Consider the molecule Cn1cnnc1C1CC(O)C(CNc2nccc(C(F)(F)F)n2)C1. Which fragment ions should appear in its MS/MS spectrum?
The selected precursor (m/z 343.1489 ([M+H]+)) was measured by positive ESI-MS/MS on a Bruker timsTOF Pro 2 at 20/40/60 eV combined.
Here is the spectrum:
77.039, 9 [C6H5+]
79.055, 8 [C6H7+]
84.056, 13 [C3H6N3+]
129.026, 5 [C5H3F2N2+]
146.072, 13 [C8H8N3+]
147.079, 17
150.103, 7 [C8H12N3+]
156.037, 6 [C6H4F2N3+]
162.103, 76 [C9H12N3+]
176.043, 32 [C6H5F3N3+]
325.139, 43 [C14H16F3N6+]
343.150, 100 [C14H18F3N6O+]
